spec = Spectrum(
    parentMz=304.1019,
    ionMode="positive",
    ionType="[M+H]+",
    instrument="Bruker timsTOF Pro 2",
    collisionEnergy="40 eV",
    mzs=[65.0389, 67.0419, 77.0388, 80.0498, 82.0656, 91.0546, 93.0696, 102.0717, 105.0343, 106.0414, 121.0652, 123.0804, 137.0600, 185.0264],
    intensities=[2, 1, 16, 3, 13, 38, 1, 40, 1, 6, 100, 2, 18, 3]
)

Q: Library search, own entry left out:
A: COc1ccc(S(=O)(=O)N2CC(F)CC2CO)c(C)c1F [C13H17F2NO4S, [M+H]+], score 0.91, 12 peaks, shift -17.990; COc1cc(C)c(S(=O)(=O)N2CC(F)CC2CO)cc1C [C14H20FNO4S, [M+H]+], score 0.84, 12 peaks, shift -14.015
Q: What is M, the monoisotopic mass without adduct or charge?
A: 303.0941
Q: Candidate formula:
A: C13H18FNO4S
Q: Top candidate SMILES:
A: COc1ccc(S(=O)(=O)N2CC(F)CC2CO)c(C)c1
